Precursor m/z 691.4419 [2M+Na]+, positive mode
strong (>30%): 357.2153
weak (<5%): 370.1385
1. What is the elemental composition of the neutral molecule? C19H30N2O3
2. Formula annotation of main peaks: 357.2153 C19H30N2NaO3+
3. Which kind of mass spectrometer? Bruker timsTOF Pro 2
4. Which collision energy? 20 eV
5. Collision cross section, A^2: 272.9
